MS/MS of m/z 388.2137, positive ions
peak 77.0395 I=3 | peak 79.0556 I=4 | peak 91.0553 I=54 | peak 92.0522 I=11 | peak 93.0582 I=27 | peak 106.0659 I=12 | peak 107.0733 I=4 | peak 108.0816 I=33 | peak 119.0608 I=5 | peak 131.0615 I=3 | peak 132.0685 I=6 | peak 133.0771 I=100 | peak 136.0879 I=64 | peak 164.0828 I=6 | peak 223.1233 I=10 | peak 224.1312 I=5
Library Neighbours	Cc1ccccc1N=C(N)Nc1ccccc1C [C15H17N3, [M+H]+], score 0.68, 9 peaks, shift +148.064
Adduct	[M+H]+
Candidate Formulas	C23H25N5O (+1.3 ppm), C15H29N7O3S (+3.0 ppm), C20H31F2NO2S (+5.3 ppm); 55 CHNOPSFCl formulas within 10 ppm
Formula	C23H25N5O
Diagnostic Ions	91.0553 = benzyl/tropylium
Groups	amide; aniline nitrogen; benzene ring
Smiles	Cn1nnc2c1CC(C(=O)N1CCN(Cc3ccccc3)c3ccccc31)CC2
Instrument	Bruker timsTOF Pro 2
Collision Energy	60 eV
Ccs	189.8
